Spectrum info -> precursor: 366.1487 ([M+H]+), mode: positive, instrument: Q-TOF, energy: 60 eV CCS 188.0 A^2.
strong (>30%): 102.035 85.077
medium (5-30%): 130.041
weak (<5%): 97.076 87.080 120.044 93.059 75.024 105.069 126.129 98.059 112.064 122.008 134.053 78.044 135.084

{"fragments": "102.035 C7H4N+; 97.076 C5H9N2+; 85.077 C4H9N2+", "formula": "C17H23N3O4S", "rdbe": "8", "groups": "amide; alcohol; nitrile; sulfonamide; benzene ring; piperazine", "smiles": "CCCC(C)(O)C(=O)N1CCN(S(=O)(=O)c2ccc(C#N)cc2)CC1"}
